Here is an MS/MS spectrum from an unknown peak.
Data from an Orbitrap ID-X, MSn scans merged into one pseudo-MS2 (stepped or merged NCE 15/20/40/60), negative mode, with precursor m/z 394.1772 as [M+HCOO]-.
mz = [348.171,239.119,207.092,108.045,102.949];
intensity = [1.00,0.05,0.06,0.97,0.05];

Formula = C21H23N3O2
Smiles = Cc1cc(OCC2CCN(C(=O)c3cc4ccccc4[nH]3)CC2)ccn1
